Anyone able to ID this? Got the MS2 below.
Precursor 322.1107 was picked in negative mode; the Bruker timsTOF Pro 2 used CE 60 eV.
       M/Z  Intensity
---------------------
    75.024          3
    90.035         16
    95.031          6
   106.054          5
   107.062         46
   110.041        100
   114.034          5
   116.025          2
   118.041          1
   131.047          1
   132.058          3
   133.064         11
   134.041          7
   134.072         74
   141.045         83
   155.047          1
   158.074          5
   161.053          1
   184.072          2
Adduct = [M-H]-
Neutral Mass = 323.1182
Precursor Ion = C17H13FN5O-
Fragments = 141.045 C9H5N2-; 134.072 C7H8N3-; 107.062 C6H7N2-; 95.031 C6H4F-; 90.035 C6H4N-
Formula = C17H14FN5O
Smiles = O=C(Nc1cnc(C2CC2)nc1)c1cnn(-c2ccccc2F)c1
